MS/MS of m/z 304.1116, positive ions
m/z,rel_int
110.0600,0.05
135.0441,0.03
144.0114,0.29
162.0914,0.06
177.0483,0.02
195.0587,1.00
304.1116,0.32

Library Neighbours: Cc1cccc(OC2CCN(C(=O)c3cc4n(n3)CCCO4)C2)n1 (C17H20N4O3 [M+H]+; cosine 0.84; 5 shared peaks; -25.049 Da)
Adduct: [M+H]+
Candidate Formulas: C15H17N3O2S (+0.6 ppm), C8H17N9S2 (-1.7 ppm), C13H19FNO4P (+2.5 ppm), C12H15F6NO (-4.8 ppm); 22 CHNOPSFCl formulas within 5 ppm
Formula: C15H17N3O2S
Fragments: 195.0587 C9H11N2OS+; 162.0914 C10H12NO+; 110.0600 C6H8NO+
Smiles: Cc1ccc(OC2CCN(C(=O)c3csc(C)n3)C2)nc1
Instrument: Orbitrap ID-X
Collision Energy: NCE 20
